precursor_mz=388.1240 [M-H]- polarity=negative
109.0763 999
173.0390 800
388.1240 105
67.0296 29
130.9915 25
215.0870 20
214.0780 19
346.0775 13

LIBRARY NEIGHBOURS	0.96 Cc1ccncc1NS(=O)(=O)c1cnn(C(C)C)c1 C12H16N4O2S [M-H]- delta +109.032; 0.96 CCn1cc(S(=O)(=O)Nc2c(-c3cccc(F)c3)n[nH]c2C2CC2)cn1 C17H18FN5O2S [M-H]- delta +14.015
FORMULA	C18H20FN5O2S
PRECURSOR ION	C18H19FN5O2S-
NAME	N-[5-cyclopropyl-3-(3-fluorophenyl)-1H-pyrazol-4-yl]-1-(propan-2-yl)-1H-pyrazole-4-sulfonamide
SMILES	CC(C)n1cc(S(=O)(=O)Nc2c(-c3cccc(F)c3)n[nH]c2C2CC2)cn1
INSTRUMENT	Bruker timsTOF Pro 2
COLLISION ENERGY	40 eV
CCS	188.1
